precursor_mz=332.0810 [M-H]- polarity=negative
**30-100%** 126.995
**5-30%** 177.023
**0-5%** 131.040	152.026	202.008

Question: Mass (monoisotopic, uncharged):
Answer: 333.0880
Question: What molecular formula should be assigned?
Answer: C16H16ClN3O3
Question: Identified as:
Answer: N-[2-(2-chlorophenoxy)pyridin-4-yl]-2-(hydroxymethyl)azetidine-1-carboxamide
Question: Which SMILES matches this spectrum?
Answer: O=C(Nc1ccnc(Oc2ccccc2Cl)c1)N1CCC1CO
Question: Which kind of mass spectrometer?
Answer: Bruker timsTOF Pro 2
Question: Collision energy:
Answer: 60 eV
Question: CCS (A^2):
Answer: 183.3
